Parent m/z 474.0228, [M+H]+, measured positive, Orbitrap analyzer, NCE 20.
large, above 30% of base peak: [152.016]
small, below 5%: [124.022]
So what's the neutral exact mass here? 473.0157. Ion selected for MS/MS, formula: C19H17BrN5O3S+. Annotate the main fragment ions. 152.016 C7H6NOS+. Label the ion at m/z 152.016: C7H6NOS+. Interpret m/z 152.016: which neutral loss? C12H11BrN4O2. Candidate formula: C19H16BrN5O3S. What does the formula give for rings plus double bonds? 14. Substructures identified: ester, amide, thioether, benzene ring, pyridine, pyrazole, aryl bromide. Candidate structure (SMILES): Cn1ncc(Br)c1C(=O)Oc1cccc(C=NNC(=O)CSc2ccccn2)c1.
